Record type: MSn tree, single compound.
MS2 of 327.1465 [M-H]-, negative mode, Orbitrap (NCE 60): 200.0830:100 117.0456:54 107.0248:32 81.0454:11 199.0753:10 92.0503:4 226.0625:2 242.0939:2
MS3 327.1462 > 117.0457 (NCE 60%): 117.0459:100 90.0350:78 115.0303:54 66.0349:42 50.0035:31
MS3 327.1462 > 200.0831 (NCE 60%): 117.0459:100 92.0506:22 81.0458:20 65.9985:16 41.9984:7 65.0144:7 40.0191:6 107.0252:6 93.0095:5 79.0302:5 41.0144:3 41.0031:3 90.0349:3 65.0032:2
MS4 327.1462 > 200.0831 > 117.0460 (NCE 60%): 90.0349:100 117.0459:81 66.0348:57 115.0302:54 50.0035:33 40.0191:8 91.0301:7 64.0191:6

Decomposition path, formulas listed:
C17H19N4O3- -(C6H9NO2)-> C11H10N3O-
Question: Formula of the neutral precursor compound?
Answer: C17H20N4O3
Question: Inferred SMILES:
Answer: C(=O)(CC1COCCN1)Nc1ccc(-c2nc(=O)cc(C)[nH]2)cc1
